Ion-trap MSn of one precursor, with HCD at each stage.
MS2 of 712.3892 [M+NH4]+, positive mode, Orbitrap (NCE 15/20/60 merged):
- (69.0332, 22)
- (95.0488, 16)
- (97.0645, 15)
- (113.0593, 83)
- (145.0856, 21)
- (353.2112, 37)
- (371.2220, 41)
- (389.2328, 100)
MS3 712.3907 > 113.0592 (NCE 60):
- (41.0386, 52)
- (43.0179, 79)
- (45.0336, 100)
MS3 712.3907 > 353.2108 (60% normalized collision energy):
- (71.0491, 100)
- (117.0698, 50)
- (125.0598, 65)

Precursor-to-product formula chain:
C36H58NO13+ -(C30H49NO11)-> C6H9O2+
C36H58NO13+ -(C13H29NO10)-> C23H29O3+
- Best-fit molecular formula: C36H54O13
- Compound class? Steroids and steroid derivatives / Steroid lactones
- Putative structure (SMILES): COC1CC(OC2CCC3(C=O)C(CCC4C3CCC3(C)C(C5=CC(=O)OC5)CCC43O)C2)OC(C)C1OC1OC(CO)C(O)C(O)C1O
- Any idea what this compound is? Boivinide c
